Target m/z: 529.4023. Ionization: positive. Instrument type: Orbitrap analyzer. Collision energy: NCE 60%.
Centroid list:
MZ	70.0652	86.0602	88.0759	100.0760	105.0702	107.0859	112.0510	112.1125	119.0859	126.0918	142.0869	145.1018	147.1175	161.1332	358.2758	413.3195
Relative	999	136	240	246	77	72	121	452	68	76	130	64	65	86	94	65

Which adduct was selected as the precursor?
[M]+
Neutral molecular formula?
C32H53N2O4+
What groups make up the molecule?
ester; alcohol; tertiary amine; quaternary ammonium; morpholine; pyrrolidine; steroid-type tetracycle
Which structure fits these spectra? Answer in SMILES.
C=CC[N+]1(C2CC3C4CCC5CC(O)C(N6CCOCC6)CC5(C)C4CCC3(C)C2OC(C)=O)CCCC1
Common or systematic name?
Rocuronium
